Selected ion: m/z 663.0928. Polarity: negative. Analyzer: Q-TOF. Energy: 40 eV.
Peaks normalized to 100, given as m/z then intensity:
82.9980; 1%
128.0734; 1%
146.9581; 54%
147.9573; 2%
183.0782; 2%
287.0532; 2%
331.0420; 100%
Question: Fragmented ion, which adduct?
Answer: [2M-H]-
Question: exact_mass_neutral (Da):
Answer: 332.0501
Question: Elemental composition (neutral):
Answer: C12H16N2O5S2
Question: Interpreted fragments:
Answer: 146.9581 C4H3O2S2-
Question: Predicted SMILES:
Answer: s1cccc1S(=O)(=O)NCC(=O)N1CCCC(C(=O)O)C1
